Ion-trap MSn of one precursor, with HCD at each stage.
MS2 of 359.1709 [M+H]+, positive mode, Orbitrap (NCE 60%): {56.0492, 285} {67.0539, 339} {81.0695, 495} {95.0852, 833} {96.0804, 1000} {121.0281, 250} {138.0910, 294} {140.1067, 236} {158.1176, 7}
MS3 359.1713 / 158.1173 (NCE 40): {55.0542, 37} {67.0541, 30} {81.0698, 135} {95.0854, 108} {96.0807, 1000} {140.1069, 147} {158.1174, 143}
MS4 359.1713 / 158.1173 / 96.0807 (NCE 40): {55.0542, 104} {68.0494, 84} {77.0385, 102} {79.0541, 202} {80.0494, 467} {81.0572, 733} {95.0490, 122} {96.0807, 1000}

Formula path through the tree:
C18H23N4O4+, minus C10H7N3O2 gives C8H16NO2+, minus C2H6O2 gives C6H10N+
MolecularFormula: C18H22N4O4. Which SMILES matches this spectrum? O=C(O)CCC1CCCN(C(=O)CCn2nnc3ccccc3c2=O)C1.
